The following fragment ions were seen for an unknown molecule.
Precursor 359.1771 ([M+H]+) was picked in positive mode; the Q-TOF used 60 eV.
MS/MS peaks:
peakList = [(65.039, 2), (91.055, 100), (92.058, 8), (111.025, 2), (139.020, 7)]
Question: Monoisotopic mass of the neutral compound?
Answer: 358.1693
Question: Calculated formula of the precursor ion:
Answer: C20H24FN2O3+
Question: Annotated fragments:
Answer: 139.020 C7H4FO2+
Question: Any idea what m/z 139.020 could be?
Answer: C7H4FO2+
Question: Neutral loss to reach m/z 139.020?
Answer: C13H20N2O
Question: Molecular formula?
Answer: C20H23FN2O3
Question: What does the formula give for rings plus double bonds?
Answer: 10
Question: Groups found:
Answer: amide, phenol, alcohol, tertiary amine, benzene ring, pyrrolidine, aryl fluoride
Question: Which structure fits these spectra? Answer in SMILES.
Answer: CN(CC1(O)CCN(Cc2ccccc2)C1)C(=O)c1cc(F)ccc1O
